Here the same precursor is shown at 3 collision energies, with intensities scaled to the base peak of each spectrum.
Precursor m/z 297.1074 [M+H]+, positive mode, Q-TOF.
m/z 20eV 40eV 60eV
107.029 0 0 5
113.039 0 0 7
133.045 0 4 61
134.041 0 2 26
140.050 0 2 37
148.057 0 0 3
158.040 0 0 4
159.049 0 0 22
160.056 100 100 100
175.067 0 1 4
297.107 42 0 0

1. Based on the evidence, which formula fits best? C14H17FN2O2S
2. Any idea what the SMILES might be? CCCS(=O)(=O)N(C)Cc1cc(F)cc2cccnc12
